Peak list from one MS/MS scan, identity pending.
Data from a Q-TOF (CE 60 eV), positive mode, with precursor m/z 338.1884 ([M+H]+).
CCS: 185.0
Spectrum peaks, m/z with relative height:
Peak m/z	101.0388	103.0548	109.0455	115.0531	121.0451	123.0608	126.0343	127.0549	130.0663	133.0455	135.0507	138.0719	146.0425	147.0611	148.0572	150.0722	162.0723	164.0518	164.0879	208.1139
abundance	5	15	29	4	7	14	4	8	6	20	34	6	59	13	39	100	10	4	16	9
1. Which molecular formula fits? C17H24FN3O3
2. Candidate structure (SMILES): O=C(NC(=O)C(C)N1CCOC(c2cccc(F)c2)C1)NC(C)C
